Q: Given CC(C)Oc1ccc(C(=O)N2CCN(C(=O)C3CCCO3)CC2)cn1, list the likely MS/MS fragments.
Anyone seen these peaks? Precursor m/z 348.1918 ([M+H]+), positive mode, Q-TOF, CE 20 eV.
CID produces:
122.0243:11[C6H4NO2+] 164.0714:7[C9H10NO2+] 185.1290:69[C9H17N2O2+] 208.1086:12[C10H14N3O2+] 306.1452:100[C15H20N3O4+] 348.1930:16[C18H26N3O4+]
